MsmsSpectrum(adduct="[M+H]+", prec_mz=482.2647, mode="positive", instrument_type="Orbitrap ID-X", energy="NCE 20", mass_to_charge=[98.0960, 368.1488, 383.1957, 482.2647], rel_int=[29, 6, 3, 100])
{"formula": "C27H35N3O5", "fragments": "383.1957 C22H27N2O4+, 368.1488 C21H22NO5+, 98.0960 C6H12N+", "smiles": "CCC(=O)N1CCOc2c(cc(-c3cc(OC)cc(OC)c3)cc2C(=O)NC2CCCN(C)C2)C1"}
